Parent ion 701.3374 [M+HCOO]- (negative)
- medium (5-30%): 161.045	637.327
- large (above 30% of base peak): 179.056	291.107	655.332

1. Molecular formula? C33H52O13
2. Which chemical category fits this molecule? Lipids and lipid-like molecules > Steroids and steroid derivatives > Steroidal glycosides
3. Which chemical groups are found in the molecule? ketone, alcohol, glycoside, steroid-type tetracycle
4. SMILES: CC(O)(C(=O)C1CC1(CO)COC1OC(CO)C(O)C(O)C1O)C1C(O)CC2C3CC=C4CC(O)CC(O)C4(C)C3C(O)CC21C
5. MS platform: Orbitrap ID-X
6. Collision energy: NCE 15
